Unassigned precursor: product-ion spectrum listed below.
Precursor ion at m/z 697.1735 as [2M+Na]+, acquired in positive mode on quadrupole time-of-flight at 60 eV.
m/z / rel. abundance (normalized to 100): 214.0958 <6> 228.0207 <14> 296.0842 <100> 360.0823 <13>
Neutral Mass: 337.0919
Precursor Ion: C30H38N6NaO4S4+
Fragments: 228.0207 C9H7N3NaOS+; 214.0958 C10H13N3NaO+
Formula: C15H19N3O2S2
Rdbe: 8
Groups: amide, thiophene, pyrazole
Smiles: Cn1cc(C(=O)NCC2(S(C)=O)CCC2)c(-c2cccs2)n1
Name: N-[(1-methanesulfinylcyclobutyl)methyl]-1-methyl-3-(thiophen-2-yl)-1H-pyrazole-4-carboxamide
